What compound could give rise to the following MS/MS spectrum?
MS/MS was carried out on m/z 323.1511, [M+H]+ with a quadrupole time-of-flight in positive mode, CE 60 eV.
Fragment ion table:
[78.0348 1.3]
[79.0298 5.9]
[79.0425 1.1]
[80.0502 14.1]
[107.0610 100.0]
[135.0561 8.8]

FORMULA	C18H18N4O2
SMILES	Cc1coc(-c2cc(NC(=O)CCc3ccncn3)ccc2C)n1
